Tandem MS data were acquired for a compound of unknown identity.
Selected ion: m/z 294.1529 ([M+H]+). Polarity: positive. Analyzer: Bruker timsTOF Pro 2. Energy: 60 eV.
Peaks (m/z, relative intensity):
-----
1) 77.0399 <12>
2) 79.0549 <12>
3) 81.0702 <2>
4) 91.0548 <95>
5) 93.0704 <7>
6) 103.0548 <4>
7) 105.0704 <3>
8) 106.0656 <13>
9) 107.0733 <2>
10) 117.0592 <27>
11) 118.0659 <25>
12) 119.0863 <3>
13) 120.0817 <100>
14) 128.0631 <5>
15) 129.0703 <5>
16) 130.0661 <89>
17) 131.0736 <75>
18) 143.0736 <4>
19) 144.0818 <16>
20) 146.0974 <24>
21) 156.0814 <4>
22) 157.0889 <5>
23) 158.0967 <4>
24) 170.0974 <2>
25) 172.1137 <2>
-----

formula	C16H23NO2S
smiles	CS(=O)(=O)Cc1ccccc1NCC1CCC2CC2C1
